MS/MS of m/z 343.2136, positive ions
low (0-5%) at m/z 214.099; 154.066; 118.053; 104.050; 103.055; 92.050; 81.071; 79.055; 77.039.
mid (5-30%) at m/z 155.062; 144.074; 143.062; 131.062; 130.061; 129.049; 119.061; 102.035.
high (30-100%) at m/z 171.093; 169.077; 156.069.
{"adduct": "[M+H]+", "neutral_mass": "342.2056", "formula": "C19H26N4O2", "fragments": "171.093 C11H11N2+; 169.077 C11H9N2+; 156.069 C10H8N2+", "smiles": "C(NC(=O)NCC1(COC)CCC1)c1nc2ccccc2n1C1CC1", "instrument": "Bruker timsTOF Pro 2", "collision_energy": "60 eV", "ccs": "187.8"}
